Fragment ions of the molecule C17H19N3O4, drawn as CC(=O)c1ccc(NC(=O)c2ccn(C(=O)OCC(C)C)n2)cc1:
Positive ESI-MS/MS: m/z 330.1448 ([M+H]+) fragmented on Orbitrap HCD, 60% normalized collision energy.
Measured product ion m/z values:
MZ, rel. int. [%]
57.0696, 100
95.0235, 27
113.0341, 11
70.0648, 5
41.0384, 5
84.0804, 5
94.0648, 4
136.0751, 3
88.0753, 3
43.0176, 2
